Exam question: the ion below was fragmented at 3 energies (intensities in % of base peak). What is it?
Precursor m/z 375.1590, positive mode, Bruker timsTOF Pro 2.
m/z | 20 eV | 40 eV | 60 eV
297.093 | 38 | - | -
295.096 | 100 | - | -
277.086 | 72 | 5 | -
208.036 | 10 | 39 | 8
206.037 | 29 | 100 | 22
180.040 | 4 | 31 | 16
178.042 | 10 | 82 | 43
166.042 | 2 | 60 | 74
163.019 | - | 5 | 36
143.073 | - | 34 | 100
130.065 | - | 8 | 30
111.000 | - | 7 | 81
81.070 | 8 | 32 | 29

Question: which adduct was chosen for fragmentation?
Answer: [M+H]+
Question: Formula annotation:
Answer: C19H23ClN4O2
Question: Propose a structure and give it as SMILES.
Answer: CCc1c(C(=O)N2CCOCC23CCCC3)nnn1-c1cccc(Cl)c1
